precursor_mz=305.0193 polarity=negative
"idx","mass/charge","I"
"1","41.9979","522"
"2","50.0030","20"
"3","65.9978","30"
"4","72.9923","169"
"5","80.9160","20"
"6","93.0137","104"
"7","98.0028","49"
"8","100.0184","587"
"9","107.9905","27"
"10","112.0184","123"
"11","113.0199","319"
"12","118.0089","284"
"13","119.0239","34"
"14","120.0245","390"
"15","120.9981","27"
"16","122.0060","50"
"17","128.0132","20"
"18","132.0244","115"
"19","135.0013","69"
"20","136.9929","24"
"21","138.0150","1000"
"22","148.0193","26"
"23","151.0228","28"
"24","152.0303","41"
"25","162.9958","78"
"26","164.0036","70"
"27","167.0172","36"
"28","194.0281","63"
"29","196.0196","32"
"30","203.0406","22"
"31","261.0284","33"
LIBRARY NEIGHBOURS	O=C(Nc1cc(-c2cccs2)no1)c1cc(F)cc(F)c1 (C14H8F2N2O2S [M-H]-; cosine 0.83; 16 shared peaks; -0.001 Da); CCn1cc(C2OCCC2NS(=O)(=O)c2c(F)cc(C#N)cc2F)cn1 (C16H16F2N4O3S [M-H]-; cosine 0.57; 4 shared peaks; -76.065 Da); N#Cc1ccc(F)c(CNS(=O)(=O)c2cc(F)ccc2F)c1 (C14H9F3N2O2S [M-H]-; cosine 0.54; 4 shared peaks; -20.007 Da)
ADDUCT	[M-H]-
CANDIDATE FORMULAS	C7H11ClF3N4O2P (+1.8 ppm), C9H17ClFO4PS (+2.6 ppm), C14H8F2N2O2S (-2.9 ppm), C16H6N2O5 (-3.6 ppm), C7H13F2N2O5PS (+4.9 ppm); 43 CHNOPSFCl formulas within 5 ppm
FORMULA	C14H8F2N2O2S
PRECURSOR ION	C14H7F2N2O2S-
DIAGNOSTIC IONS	41.9979 = cyanate
GROUPS	amide; benzene ring; thiophene; aryl fluoride
SMILES	O=C(Nc1cc(-c2ccsc2)no1)c1ccc(F)c(F)c1
INSTRUMENT	Orbitrap ID-X
COLLISION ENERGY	NCE 60%
